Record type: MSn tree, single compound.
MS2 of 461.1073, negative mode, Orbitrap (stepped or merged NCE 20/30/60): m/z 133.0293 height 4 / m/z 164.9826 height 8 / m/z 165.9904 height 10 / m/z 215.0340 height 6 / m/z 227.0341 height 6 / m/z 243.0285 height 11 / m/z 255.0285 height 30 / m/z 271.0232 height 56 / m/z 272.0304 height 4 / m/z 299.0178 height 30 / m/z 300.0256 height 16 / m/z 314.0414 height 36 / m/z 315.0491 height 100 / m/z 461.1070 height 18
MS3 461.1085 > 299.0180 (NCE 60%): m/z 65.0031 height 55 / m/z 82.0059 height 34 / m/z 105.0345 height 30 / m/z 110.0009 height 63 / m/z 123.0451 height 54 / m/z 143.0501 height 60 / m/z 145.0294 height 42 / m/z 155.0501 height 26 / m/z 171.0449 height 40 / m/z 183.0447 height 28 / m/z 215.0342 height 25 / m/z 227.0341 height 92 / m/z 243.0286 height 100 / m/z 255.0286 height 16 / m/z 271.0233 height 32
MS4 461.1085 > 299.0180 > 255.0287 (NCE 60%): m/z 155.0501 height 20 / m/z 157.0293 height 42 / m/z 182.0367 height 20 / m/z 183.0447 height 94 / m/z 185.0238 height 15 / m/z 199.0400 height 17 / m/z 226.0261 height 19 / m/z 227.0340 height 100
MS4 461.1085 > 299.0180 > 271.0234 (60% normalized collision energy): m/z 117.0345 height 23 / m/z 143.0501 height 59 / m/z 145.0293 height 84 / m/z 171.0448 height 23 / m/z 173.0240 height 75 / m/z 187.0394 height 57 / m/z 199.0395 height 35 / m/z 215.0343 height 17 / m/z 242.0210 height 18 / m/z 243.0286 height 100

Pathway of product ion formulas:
C22H21O11- -(C7H14O4)-> C15H7O7- -(CO2)-> C14H7O5-
C22H21O11- -(C7H14O4)-> C15H7O7- -(CO)-> C14H7O6-
Adduct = [M-H]-
Formula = C22H22O11
Class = Flavonoid glycosides
Smiles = COc1cc(O)c2c(=O)c(OC3OC(C)C(O)C(O)C3O)c(-c3ccc(O)cc3)oc2c1O
